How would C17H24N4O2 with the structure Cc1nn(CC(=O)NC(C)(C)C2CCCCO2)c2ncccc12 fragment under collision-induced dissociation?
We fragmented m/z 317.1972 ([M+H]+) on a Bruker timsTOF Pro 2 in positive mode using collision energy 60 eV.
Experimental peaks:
BEGIN PEAKS
[65.0389,3%] "C5H5+"
[78.0340,7%] "C5H4N+"
[91.0547,11%] "C7H7+"
[92.0501,29%] "C6H6N+"
[102.0347,12%]
[105.0458,3%]
[117.0582,17%]
[118.0532,16%]
[119.0609,23%]
[129.0460,12%] "C8H5N2+"
[134.0721,9%] "C7H8N3+"
[146.0720,100%] "C8H8N3+"
END PEAKS
Collision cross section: 181.5
